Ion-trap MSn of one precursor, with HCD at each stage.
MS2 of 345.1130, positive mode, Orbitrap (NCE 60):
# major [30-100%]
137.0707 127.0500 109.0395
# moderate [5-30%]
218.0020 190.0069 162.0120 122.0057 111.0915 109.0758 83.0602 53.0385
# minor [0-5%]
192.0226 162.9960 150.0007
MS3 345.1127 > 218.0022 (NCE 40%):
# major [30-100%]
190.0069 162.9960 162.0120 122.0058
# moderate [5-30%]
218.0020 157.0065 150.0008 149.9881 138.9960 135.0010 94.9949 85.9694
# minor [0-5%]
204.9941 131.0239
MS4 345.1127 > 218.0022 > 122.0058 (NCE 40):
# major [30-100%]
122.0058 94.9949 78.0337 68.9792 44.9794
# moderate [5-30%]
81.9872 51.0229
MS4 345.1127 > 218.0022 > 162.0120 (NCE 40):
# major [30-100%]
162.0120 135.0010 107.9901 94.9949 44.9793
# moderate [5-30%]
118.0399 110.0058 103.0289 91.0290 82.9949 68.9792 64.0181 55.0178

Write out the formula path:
C15H17N6O2S+ -(C6H13N3)-> C9H4N3O2S+ -(C2O2)-> C7H4N3S+
{"adduct": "[M+H]+", "formula": "C15H16N6O2S", "smiles": "CCn1nc(C)cc1C(=O)Nc1nc(-c2c[nH]c(C(N)=O)c2)cs1", "name": "N-[4-(5-carbamoyl-1H-pyrrol-3-yl)-1,3-thiazol-2-yl]-1-ethyl-3-methyl-1H-pyrazole-5-carboxamide"}
